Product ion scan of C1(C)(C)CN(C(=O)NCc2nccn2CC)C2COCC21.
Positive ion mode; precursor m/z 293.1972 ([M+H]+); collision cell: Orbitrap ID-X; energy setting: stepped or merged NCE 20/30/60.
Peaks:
strong (>30%): 109.0758 [C6H9N2+] 152.0818 [C7H10N3O+]
medium (5-30%): 81.0444 [C4H5N2+] 142.1226 [C8H16NO+] 293.1977 [C15H25N4O2+]
